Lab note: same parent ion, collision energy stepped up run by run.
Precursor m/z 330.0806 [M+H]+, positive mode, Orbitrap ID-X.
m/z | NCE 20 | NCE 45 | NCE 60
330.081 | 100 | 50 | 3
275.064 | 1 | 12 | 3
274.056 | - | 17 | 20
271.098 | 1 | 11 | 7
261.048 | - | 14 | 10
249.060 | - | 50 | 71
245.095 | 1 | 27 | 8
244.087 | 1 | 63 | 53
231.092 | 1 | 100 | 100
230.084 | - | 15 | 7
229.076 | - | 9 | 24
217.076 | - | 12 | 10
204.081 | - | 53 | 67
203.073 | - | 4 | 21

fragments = 204.081 C15H10N+; 203.073 C15H9N+
formula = C18H11N5S
name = 2-phenyl-4-[1,2,4]triazolo[3,4-b][1,3,4]thiadiazol-6-ylquinoline
smiles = c1ccc(-c2cc(-c3nn4cnnc4s3)c3ccccc3n2)cc1
